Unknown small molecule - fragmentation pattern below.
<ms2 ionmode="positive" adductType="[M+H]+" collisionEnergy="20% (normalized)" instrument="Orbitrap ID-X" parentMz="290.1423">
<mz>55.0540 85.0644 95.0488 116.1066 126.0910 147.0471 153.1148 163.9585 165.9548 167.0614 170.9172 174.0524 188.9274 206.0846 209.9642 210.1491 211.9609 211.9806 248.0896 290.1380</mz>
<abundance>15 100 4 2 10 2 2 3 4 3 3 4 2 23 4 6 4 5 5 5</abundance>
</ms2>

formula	C13H23NO4S
smiles	COC1CC(N(C)C(=O)C2(S(C)(=O)=O)CCCC2)C1
